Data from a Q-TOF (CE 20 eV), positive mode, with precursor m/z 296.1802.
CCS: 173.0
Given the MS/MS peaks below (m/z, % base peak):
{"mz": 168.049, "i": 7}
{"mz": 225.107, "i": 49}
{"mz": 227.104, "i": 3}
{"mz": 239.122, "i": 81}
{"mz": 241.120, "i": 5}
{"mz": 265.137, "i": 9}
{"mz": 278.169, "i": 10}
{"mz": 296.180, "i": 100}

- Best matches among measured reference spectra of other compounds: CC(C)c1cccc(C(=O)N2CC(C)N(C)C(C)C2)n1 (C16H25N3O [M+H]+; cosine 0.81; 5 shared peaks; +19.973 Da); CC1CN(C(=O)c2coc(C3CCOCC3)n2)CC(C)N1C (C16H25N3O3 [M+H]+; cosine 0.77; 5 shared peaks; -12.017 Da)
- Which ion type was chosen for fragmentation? [M+H]+
- Which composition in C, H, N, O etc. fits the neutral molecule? C15H25N3OS
- Can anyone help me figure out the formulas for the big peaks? 278.169 C15H24N3S+; 239.122 C12H19N2OS+; 225.107 C11H17N2OS+
- Structural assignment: CC(C)Cc1nc(C(=O)N2CC(C)N(C)C(C)C2)cs1
